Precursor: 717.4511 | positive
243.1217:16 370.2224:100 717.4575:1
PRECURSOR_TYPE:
[2M+Na]+
Neutral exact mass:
347.2321
Identify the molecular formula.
C18H29N5O2
What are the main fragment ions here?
370.2224 C18H29N5NaO2+, 243.1217 C11H16N4NaO+
RDBE:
7
SMILES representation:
CN(C(=O)C(C)(C)N1CCOCC1)C1CCCN(c2cccnn2)C1
Which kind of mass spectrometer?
Bruker timsTOF Pro 2
CE:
20/40/60 eV combined
CCS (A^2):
259.3
